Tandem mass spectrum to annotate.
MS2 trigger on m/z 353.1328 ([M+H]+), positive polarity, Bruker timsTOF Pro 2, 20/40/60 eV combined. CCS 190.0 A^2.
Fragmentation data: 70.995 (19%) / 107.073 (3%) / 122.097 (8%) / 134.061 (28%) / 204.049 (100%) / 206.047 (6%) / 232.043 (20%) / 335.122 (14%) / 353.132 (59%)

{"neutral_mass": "352.1245", "precursor_ion": "C20H21N2O2S+", "fragments": "232.043 C12H10NO2S+; 204.049 C11H10NOS+; 134.061 C8H8NO+", "formula": "C20H20N2O2S", "rdbe": "12", "groups": "amide, methoxy, benzene ring, thiazole", "smiles": "C(C(=O)Nc1ccc(C)cc1C)c1csc(-c2cccc(OC)c2)n1"}
